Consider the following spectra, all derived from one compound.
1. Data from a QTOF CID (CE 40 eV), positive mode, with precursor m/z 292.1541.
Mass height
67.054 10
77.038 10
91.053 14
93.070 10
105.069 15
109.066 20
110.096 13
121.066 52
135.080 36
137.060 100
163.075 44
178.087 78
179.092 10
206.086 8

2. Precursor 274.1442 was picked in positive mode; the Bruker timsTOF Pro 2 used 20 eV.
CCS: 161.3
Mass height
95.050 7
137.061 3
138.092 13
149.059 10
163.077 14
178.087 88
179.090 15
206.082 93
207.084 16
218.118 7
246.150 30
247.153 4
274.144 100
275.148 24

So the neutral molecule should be 291.1468 from 292.1541 as [M+H]+, 291.1475 from 274.1442 as [M+H-H2O]+.
{"formula": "C16H21NO4", "fragments": "from the [M+H-H2O]+ precursor, 246.150 C15H20NO2+; 206.082 C11H12NO3+; 178.087 C10H12NO2+; 163.077 C10H11O2+; 138.092 C8H12NO+", "smiles": "COc1ccc2c(c1)OCCN(C(=O)C(C)(O)C1CC1)C2"}
